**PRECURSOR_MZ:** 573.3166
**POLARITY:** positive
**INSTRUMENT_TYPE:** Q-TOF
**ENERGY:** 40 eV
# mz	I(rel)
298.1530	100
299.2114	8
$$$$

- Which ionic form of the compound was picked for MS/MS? [2M+Na]+
- Provide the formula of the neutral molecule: C15H21N3O2
